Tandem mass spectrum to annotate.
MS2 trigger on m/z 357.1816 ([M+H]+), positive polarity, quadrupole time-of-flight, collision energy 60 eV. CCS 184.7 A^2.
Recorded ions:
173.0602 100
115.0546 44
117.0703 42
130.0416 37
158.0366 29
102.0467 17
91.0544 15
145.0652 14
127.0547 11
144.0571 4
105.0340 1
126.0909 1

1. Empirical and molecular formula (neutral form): C20H24N2O4
2. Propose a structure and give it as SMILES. CCc1oc2ccccc2c1C(=O)N1CC2COCCC2(C(=O)NC)C1
